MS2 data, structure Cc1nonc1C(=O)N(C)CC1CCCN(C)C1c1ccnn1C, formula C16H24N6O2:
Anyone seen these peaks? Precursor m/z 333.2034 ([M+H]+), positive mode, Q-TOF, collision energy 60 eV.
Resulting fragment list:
69.9931 70
77.0393 16 C6H5+
79.0548 15 C6H7+
82.0659 15 C5H8N+
94.0658 32 C6H8N+
95.0619 100 C5H7N2+
96.0813 25 C6H10N+
106.0658 17 C7H8N+
108.0811 17 C7H10N+
109.0773 17 C6H9N2+
110.0968 63 C7H12N+
111.0194 59 C4H3N2O2+
118.0590 17
119.0624 24 C7H7N2+
133.0767 32 C8H9N2+
135.0914 25 C8H11N2+
CCS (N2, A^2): 180.6
